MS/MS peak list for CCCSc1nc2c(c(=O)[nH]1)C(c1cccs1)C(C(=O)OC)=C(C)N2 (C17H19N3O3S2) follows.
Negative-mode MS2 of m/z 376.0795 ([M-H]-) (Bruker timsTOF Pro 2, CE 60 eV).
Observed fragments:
above 30% of base peak: m/z 82.996 [C4H3S-]
5-30%: m/z 243.024 [C12H7N2O2S-] 218.057 [C10H8N3O3-] 215.028 [C11H7N2OS-] 199.051 191.016 [C10H7O2S-] 174.030 159.043
